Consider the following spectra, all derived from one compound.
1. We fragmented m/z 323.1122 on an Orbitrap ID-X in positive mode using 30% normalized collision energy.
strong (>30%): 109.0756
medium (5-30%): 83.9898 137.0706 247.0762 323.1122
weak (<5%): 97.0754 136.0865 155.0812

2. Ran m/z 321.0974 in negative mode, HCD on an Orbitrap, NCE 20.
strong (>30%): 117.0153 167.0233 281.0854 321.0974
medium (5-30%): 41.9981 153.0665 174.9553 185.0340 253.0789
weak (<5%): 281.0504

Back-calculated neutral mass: 322.1049 from 323.1122 as [M+H]+; 322.1047 from 321.0974 as [M-H]-.
FORMULA	C12H14F4N4O2
FRAGMENTS	from the [M+H]+ precursor, 137.0706 C7H9N2O+, 136.0865 C7H10N3+, 109.0756 C6H9N2+
SMILES	Cc1cc(C)n(CC(=O)N2N=C(C(F)F)CC2(O)C(F)F)n1
